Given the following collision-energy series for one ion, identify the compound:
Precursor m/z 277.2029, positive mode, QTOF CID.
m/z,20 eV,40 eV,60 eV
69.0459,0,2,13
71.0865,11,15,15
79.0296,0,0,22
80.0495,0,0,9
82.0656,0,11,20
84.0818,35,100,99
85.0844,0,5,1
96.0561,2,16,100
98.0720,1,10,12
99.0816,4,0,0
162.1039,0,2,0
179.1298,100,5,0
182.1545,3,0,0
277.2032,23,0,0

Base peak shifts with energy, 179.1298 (C9H15N4+) first, then 96.0561 (C4H6N3+) at the top of the ramp.
Selected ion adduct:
[M+H]+
Which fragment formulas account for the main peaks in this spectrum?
179.1298 C9H15N4+; 96.0561 C4H6N3+; 84.0818 C5H10N+; 82.0656 C5H8N+; 79.0296 C4H3N2+; 71.0865 C5H11+
Neutral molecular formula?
C15H24N4O
SMILES:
CCC(CC)C(=O)N1CCC(Nc2cnccn2)CC1
